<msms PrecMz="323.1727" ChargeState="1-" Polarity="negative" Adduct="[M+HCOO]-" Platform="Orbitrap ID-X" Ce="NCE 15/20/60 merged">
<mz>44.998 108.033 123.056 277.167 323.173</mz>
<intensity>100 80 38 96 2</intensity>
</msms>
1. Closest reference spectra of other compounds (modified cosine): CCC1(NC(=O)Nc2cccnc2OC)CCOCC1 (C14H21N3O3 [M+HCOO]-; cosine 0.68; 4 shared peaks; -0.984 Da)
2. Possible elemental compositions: C14H22N4O2 (+0.8 ppm), C14H30OS2 (+2.5 ppm), C11H23FN4O3 (-3.3 ppm); 4 CHNOPSFCl formulas within 5 ppm
3. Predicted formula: C14H22N4O2
4. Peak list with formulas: 277.167 C14H21N4O2-; 123.056 C6H7N2O-; 108.033 C5H4N2O-
5. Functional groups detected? methoxy; tertiary amine; urea; pyridine; piperidine
6. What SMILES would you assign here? COc1ccc(NC(=O)NCC2CCN(C)CC2)cn1
